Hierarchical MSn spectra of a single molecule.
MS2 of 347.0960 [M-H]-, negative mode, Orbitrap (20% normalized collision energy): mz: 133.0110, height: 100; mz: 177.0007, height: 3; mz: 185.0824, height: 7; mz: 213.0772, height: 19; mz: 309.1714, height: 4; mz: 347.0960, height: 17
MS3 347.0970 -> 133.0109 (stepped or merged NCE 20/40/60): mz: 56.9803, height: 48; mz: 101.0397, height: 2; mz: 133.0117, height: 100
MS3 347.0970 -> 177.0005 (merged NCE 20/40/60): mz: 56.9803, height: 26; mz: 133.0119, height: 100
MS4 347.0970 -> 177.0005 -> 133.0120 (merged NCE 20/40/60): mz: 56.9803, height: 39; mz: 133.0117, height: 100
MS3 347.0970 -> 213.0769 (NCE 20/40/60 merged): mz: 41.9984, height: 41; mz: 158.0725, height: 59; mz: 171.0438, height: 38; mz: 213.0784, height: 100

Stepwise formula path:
C19H15N4OS- -(C11H10N4O)-> C8H5S-
C19H15N4OS- -(C8H6S)-> C11H9N4O-
formula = C19H16N4OS
smiles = Cn1cc(-c2ccc(CNC(=O)c3cc4ccccc4s3)cn2)cn1
